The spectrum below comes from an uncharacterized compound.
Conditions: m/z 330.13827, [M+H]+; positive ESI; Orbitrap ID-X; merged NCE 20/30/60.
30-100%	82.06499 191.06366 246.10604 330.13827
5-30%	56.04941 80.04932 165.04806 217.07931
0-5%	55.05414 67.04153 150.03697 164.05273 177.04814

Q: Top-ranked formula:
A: C16H19N5OS
Q: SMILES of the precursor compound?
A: Cc1nnc(CN2CCN(c3nc4c(C)cccc4s3)CC2)o1
